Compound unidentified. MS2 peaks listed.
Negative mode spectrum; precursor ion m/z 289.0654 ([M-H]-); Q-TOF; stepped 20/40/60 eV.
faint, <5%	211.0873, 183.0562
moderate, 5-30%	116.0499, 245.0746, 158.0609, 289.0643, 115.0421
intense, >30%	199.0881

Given [M-H]-, one obtains M = 289.0654 + 1.0073 = 290.0727 Da.
Filtering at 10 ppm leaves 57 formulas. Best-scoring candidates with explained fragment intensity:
C6H16ClFN6O2S -0.4 ppm, 100%
C14H14N2O3S +0.6 ppm, 100%
C11H15FN2O4S -3.4 ppm, 90%
C8H15N6O2PS +4.1 ppm, 100%
C7H17ClFN4O3P +5.5 ppm, 98%
Result: C14H14N2O3S (+0.6 ppm, RDBE 9). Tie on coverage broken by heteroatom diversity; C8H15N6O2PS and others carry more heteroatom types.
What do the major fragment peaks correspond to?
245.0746 C13H13N2OS-, loss of carbon dioxide (CO2)
211.0873 C13H11N2O-, loss of CH2O2S
199.0881 C12H11N2O-, loss of C2H2O2S
116.0499 C8H6N-, loss of C6H7NO3S
Possible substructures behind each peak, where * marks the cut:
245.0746 *C1(NC(=O)c2cccc3[nH]ccc23)CCSC1
116.0499 *c1cccc2[nH]ccc12
What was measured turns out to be C(=O)(O)C1(NC(=O)c2cccc3[nH]ccc23)CCSC1, i.e. C14H14N2O3S.
